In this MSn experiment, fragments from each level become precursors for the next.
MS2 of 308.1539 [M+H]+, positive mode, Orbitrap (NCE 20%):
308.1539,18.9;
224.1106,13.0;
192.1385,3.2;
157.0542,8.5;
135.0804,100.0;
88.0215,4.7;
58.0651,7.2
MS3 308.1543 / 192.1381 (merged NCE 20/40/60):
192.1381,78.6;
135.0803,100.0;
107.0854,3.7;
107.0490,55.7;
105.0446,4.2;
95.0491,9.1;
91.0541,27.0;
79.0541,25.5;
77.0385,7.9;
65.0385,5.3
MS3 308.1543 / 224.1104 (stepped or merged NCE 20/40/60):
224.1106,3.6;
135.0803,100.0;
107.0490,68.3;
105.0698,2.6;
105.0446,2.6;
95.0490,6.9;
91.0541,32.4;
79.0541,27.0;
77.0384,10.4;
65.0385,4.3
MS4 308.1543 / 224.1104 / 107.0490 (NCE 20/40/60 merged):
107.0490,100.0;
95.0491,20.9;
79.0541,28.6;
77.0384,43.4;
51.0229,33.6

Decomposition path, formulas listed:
C14H22N5OS+, minus C2H4N4S gives C12H18NO+
C14H22N5OS+, minus C2H4N4 gives C12H18NOS+, minus C5H11NS gives C7H7O+
- Which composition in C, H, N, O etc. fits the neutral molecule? C14H21N5OS
- Candidate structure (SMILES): CCOc1cccc(CNCCCSc2nnnn2C)c1
